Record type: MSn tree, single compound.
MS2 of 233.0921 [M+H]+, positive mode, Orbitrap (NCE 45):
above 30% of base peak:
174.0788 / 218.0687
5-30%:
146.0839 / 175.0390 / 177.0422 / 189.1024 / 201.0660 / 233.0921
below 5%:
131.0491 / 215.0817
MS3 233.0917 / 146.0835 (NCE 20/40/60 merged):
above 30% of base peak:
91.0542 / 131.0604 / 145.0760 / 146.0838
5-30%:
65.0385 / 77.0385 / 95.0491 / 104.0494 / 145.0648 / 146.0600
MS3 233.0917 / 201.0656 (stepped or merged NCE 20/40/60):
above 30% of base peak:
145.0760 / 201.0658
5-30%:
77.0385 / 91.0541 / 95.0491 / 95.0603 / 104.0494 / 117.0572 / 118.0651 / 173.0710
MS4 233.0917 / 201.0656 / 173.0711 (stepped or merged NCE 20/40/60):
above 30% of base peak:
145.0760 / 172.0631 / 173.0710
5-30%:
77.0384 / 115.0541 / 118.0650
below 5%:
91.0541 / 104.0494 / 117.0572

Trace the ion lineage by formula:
C12H13N2O3+, minus C3H3O3 gives C9H10N2+
C12H13N2O3+, minus CH4O gives C11H9N2O2+, minus CO gives C10H9N2O+
Which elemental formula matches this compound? C12H12N2O3
2D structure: COc1ccc(C(=O)O)cc1-c1ccn(C)n1
